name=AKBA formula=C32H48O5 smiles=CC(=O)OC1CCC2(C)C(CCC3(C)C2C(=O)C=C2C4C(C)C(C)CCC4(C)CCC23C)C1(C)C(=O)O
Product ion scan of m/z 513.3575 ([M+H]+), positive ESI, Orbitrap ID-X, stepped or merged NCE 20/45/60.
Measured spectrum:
- INTENSE, >30%: 95.0854 [C7H11+] / 107.0854 [C8H11+] / 109.1010 [C8H13+] / 119.0854 [C9H11+] / 121.1010 [C9H13+] / 149.0962 [C10H13O+] / 173.1326 [C13H17+] / 513.3592 [C32H49O5+]
